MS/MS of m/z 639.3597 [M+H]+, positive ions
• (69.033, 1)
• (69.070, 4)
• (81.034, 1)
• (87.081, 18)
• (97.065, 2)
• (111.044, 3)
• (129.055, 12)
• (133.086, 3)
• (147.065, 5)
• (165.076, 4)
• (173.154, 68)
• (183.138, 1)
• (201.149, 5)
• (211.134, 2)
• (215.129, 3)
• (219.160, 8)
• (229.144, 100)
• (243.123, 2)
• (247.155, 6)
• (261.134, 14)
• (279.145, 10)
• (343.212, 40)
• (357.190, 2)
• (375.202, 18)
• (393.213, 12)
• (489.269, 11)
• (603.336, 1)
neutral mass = 638.3514
candidate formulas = C30H54O14 (+1.7 ppm), C27H51F5N4O5S (+3.7 ppm), C33H50N8OS2 (-3.9 ppm); 225 CHNOPSFCl formulas within 5 ppm
formula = C30H54O14
class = Peptidomimetics / Depsipeptides
groups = ester, alcohol
smiles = CCC(C)C(O)C(=O)OC(C(=O)OC(C(=O)OC(C(=O)OCC(O)C(O)C(O)C(O)CO)C(C)CC)C(C)CC)C(C)CC
instrument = Orbitrap ID-X
collision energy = NCE 20%
